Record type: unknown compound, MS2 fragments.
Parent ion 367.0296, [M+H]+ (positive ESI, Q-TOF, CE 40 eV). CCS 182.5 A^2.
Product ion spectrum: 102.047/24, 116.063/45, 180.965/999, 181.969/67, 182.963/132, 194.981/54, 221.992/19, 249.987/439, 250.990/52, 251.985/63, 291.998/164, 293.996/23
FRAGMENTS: 291.998 C13H11BrNO2+, 249.987 C11H9BrNO+
NEUTRAL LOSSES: C2H5NO2 (glycine) to 291.998
FORMULA: C15H15BrN2O4
RDBE: 9
SMILES: Cc1nc(CCC(=O)NCC(=O)O)oc1-c1ccc(Br)cc1
